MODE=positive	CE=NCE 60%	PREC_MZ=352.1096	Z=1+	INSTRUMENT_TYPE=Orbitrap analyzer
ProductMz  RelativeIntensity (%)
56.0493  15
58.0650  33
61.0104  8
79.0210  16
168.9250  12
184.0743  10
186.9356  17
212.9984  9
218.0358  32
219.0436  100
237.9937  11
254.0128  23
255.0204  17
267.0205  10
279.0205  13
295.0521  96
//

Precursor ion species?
[M+H]+
Chemical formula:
C16H19Cl2N5
Assigned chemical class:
Organoheterocyclic compounds > Diazines > Pyrimidines and pyrimidine derivatives
Structure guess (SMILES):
CC1CN(c2ncc(-c3cccc(Cl)c3Cl)c(N)n2)CC(C)N1
